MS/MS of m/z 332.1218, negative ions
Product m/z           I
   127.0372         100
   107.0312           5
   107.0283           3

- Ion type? [M-H]-
- Molecular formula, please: C17H17F2N3O2
- Label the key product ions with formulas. 127.0372 C7H5F2-
- SMILES: CN(Cc1ccncc1)C(=O)CNC(=O)Cc1ccc(F)c(F)c1
- Which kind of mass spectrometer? Bruker timsTOF Pro 2
- Energy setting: 40 eV
- CCS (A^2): 174.9
